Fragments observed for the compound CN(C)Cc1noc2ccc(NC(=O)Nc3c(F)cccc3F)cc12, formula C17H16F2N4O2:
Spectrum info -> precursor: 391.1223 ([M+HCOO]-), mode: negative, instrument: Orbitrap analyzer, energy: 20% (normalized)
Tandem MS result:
-----
128.031 = 100
132.032 = 60
190.097 = 9
268.051 = 3
325.109 = 4
345.115 = 16
-----
